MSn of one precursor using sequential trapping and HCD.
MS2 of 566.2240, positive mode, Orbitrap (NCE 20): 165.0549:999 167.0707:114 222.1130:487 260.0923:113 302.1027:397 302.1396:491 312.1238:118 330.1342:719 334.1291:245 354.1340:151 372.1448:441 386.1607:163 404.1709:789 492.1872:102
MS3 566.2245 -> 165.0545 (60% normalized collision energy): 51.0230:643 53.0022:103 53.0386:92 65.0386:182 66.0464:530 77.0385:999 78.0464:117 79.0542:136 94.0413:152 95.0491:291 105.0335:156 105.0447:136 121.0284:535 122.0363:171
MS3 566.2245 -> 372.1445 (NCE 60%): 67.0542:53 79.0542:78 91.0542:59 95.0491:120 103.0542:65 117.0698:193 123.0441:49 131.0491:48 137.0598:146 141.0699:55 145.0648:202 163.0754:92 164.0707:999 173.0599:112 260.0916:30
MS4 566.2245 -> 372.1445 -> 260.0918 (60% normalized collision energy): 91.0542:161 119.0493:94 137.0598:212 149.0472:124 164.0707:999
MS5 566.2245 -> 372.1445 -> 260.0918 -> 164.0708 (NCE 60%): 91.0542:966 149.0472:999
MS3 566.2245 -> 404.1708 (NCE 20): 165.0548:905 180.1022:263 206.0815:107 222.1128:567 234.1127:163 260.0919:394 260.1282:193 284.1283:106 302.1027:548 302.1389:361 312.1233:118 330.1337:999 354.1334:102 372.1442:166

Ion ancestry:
C27H36NO12+ -(C18H27NO9)-> C9H9O3+
C27H36NO12+ -(C7H14O6)-> C20H22NO6+ -(C6H8O2)-> C14H14NO4+ -(C5H4O2)-> C9H10NO2+
C27H36NO12+ -(C6H10O5)-> C21H26NO7+
{"adduct": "[M+H]+", "formula": "C27H35NO12", "class": "Lipids and lipid-like molecules > Prenol lipids > Terpene glycosides", "np_class": "Alkaloids > Tyrosine alkaloids", "name": "Ipecoside", "smiles": "C=CC1C(OC2OC(CO)C(O)C(O)C2O)OC=C(C(=O)OC)C1CC1c2cc(O)c(O)cc2CCN1C(C)=O"}
